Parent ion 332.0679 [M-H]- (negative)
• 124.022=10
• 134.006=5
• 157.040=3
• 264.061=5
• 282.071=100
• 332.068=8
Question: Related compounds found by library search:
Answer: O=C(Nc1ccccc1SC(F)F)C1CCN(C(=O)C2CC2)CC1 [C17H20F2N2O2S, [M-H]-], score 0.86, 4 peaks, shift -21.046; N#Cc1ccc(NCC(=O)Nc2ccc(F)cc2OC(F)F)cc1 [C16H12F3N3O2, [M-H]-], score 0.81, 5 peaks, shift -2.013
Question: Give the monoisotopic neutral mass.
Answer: 333.0747
Question: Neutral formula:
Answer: C16H13F2N3OS
Question: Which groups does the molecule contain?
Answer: amide, aniline nitrogen, nitrile, thioether, benzene ring
Question: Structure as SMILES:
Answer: N#Cc1cccc(NCC(=O)Nc2ccccc2SC(F)F)c1
Question: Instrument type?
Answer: Bruker timsTOF Pro 2
Question: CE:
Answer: 20 eV
Question: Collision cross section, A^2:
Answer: 174.8
